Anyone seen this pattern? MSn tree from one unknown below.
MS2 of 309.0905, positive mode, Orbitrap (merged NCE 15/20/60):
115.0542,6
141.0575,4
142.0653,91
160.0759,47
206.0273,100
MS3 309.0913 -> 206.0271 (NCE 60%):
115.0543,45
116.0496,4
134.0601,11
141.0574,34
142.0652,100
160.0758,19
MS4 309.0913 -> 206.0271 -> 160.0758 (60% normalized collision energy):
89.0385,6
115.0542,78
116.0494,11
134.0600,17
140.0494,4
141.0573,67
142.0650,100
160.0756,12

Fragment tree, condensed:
C14H17N2O4S+ -(C4H9NO2)-> C10H8NO2S+
Which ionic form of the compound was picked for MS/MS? [M+H]+
Which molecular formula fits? C14H16N2O4S
Structure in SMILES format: CC(C(=O)O)N(C)S(=O)(=O)Cc1cccc2cccnc12
